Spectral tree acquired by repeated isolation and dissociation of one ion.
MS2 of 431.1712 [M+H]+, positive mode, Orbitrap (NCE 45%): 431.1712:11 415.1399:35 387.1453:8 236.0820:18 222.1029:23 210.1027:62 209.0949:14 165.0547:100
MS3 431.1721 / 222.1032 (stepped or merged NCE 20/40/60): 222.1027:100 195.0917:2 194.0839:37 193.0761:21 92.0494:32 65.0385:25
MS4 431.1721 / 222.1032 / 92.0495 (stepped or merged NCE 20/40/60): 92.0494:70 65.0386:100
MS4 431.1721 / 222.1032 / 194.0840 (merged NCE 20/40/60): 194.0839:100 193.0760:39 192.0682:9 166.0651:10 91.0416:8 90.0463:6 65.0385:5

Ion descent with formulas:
C24H23N4O4+, minus C10H11NO4 gives C14H12N3+, minus C8H6N2 gives C6H6N+
C24H23N4O4+, minus C10H11NO4 gives C14H12N3+, minus CH2N gives C13H10N2+
- Best-fit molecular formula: C24H22N4O4
- Structure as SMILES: COc1ccc(C(=O)NCC(=O)Nc2ccc(-n3cnc4ccccc43)cc2)cc1OC
